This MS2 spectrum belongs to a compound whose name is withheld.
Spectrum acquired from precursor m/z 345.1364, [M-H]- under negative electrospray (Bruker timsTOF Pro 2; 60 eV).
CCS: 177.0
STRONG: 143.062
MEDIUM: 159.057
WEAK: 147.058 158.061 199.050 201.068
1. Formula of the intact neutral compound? C20H18N4O2
2. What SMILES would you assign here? Cc1[nH]c(=O)c(C#N)c(C)c1CCC(=O)Nc1cccc2cccnc12
3. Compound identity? 3-(5-cyano-2,4-dimethyl-6-oxo-1,6-dihydropyridin-3-yl)-N-(quinolin-8-yl)propanamide
